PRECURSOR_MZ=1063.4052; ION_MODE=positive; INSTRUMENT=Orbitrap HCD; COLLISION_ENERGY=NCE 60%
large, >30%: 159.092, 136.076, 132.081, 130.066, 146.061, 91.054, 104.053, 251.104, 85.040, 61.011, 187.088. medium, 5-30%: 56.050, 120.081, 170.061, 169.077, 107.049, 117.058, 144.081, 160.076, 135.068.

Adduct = [M+H]+
Formula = C49H62N10O13S2
Smiles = CSCCC(NC(=O)C(Cc1ccc(O)cc1)NC(=O)C(N)CC(=O)O)C(=O)NCC(=O)NC(Cc1c[nH]c2ccccc12)C(=O)NC(CCSC)C(=O)NC(CC(=O)O)C(=O)NC(Cc1ccccc1)C(N)=O
